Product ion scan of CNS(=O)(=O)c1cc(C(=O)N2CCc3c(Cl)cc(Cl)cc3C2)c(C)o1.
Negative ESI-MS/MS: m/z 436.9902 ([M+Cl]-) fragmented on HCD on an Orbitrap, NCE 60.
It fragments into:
# INTENSE
63.9619 [O2S-]; 64.9697 [HO2S-]; 93.9963 [CH4NO2S-]
